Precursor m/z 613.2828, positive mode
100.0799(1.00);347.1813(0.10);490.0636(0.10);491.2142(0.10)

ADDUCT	[2M+H]+
FORMULA	C16H19FN2O3
INSTRUMENT	Bruker timsTOF Pro 2
COLLISION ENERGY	60 eV
CCS	225.8
